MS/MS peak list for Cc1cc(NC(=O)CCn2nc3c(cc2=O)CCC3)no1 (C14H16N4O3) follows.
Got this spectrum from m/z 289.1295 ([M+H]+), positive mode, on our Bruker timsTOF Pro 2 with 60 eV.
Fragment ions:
tall (above 30% of base peak): 137.072 [C7H9N2O+]
medium (5-30%): 92.050, 99.056 [C4H7N2O+]
short (below 5%): 111.056 [C5H7N2O+]
Ion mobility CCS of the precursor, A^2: 165.3
